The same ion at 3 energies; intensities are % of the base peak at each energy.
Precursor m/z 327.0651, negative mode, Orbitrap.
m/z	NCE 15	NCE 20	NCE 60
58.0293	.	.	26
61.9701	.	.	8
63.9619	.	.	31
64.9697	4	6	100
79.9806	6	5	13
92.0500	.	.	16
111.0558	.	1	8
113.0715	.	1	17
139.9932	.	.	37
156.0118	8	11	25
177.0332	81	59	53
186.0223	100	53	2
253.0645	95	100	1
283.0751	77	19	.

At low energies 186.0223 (C7H8NO3S-) dominates the spectrum; 64.9697 (HO2S-) does so at high energies.
{"adduct": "[M-H]-", "formula": "C13H16N2O6S", "smiles": "COc1ccc(S(=O)(=O)NC2CC(=O)N(C)C2)cc1C(=O)O"}
